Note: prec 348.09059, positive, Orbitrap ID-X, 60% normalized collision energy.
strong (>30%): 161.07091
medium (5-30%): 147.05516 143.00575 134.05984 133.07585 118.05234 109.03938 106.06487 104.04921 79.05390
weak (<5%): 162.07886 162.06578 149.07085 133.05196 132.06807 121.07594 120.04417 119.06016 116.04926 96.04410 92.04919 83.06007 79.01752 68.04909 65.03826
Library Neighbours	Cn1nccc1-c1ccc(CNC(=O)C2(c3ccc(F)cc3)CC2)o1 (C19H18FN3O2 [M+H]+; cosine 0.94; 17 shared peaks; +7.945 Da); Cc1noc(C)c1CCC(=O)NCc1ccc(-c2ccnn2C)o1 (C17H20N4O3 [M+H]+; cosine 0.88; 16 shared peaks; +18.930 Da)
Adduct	[M+H]+
Neutral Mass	347.0837
Candidate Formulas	C17H15ClFN3O2 (-1.1 ppm), C10H14F5N5OS (-1.8 ppm), C10H12ClF2N9O (+3.4 ppm); 41 CHNOPSFCl formulas within 5 ppm
Formula	C17H15ClFN3O2
Rdbe	11
Smiles	c1(CC(=O)NCc2ccc(-c3ccnn3C)o2)c(F)cccc1Cl
